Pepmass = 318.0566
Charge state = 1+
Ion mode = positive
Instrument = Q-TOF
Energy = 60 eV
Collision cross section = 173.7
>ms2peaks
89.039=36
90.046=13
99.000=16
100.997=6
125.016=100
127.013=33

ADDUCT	[M+H]+
FORMULA	C13H16ClNO4S
SMILES	C1CN(CC(=O)OCc2ccccc2Cl)CCS1(=O)=O
